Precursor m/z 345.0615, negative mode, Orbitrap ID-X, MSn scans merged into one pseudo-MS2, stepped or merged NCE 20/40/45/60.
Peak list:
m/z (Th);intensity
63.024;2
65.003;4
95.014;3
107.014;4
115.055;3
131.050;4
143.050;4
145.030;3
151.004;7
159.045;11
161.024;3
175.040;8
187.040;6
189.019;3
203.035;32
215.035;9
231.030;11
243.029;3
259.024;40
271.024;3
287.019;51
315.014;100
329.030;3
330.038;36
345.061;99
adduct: [M-H]-
formula: C17H14O8
smiles: COc1cc(-c2oc3cc(O)cc(O)c3c(=O)c2O)cc(OC)c1O
name: Syringetin
